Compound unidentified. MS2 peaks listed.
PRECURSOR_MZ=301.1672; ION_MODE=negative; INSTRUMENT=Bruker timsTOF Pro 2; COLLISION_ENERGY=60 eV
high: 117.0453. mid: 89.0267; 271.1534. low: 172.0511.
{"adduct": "[M-H]-", "neutral_mass": "302.1743", "precursor_ion": "C16H21N4O2-", "fragments": "172.0511 C9H6N3O-; 117.0453 C7H5N2-", "formula": "C16H22N4O2", "rdbe": "8", "groups": "amide, alcohol, primary amine, benzene ring, imidazole", "smiles": "NC1CCCCC1CNC(=O)c1cccc2[nH]c(CO)nc12"}
